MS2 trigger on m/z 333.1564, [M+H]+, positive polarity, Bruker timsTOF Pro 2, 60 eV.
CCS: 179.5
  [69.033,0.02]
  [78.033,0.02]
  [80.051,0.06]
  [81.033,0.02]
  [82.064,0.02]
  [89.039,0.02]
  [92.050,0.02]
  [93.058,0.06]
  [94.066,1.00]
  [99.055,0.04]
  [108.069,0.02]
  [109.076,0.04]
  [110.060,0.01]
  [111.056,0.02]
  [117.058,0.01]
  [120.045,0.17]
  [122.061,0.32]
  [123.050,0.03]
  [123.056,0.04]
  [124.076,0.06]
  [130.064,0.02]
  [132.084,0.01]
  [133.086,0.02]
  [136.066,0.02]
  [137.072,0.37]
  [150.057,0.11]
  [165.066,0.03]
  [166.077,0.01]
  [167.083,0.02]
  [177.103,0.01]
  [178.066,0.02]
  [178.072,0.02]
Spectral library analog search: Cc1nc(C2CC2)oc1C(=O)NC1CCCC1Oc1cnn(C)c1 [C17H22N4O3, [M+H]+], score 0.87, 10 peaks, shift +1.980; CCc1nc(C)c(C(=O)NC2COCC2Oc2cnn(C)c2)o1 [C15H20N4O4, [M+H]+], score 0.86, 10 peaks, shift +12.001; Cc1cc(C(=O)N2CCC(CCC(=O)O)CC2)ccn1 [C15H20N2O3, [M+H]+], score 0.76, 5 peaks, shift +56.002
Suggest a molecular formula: C16H20N4O4
What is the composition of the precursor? C16H21N4O4+
Peak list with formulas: 150.057 C8H8NO2+; 137.072 C7H9N2O+; 124.076 C7H10NO+; 122.061 C7H8NO+; 120.045 C7H6NO+; 94.066 C6H8N+; 93.058 C6H7N+; 80.051 C5H6N+
Proposed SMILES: Cc1nc(C2CC2)oc1C(=O)NC1COCC1Oc1cnn(C)c1
Compound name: 2-cyclopropyl-4-methyl-N-[(3S,4S)-4-[(1-methyl-1H-pyrazol-4-yl)oxy]oxolan-3-yl]-1,3-oxazole-5-carboxamide
